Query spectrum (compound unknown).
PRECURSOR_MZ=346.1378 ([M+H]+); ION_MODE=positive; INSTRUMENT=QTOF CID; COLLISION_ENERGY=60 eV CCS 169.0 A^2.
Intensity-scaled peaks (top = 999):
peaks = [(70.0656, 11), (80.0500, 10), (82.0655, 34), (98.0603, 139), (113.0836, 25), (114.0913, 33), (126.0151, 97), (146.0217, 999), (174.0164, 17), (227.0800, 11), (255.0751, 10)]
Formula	C15H18F3N3O3
Smiles	CNC(=O)C1(COC)CCCN1C(=O)c1ncccc1C(F)(F)F
